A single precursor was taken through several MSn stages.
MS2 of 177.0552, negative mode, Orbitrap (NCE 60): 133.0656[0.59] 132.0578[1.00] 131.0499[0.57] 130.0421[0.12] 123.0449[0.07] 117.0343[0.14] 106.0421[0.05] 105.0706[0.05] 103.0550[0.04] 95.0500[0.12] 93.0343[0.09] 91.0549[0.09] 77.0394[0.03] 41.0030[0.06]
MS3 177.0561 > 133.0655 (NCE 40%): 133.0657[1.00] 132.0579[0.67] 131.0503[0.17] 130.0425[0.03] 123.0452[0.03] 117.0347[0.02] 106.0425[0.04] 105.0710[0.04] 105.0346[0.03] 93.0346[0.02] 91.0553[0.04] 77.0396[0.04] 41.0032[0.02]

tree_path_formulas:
C10H9O3- -(CO2)-> C9H9O-
1. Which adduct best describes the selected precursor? [M-H]-
2. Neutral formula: C10H10O3
3. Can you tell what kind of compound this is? Benzofurans / Benzofuranones
4. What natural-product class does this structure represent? Polyketides > Cyclic polyketides > Phthalide derivatives
5. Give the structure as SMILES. CCC1OC(=O)c2cc(O)ccc21
6. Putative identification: 3-ethyl-6-hydroxyphthalide
